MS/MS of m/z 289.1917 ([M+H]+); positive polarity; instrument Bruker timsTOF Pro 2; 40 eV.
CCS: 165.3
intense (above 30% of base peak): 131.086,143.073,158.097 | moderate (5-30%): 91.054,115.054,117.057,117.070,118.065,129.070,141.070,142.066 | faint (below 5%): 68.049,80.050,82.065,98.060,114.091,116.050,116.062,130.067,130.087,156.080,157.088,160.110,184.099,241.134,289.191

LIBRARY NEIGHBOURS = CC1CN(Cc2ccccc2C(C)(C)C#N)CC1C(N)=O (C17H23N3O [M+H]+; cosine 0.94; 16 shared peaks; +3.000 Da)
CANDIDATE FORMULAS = C14H25FN2O3 (-1.7 ppm), C17H24N2O2 (+2.2 ppm), C14H28N2O2S (-9.5 ppm); 10 CHNOPSFCl formulas within 10 ppm
FORMULA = C17H24N2O2
FRAGMENTS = 158.097 C11H12N+; 143.073 C10H9N+; 141.070 C11H9+; 131.086 C10H11+; 117.070 C9H9+; 117.057 C8H7N+; 115.054 C9H7+; 91.054 C7H7+
DIAGNOSTIC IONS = 91.054 = benzyl/tropylium
SMILES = COC1CC(CO)N(Cc2ccccc2C(C)(C)C#N)C1
NAME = 2-(2-{[(2S,4R)-2-(hydroxymethyl)-4-methoxypyrrolidin-1-yl]methyl}phenyl)-2-methylpropanenitrile
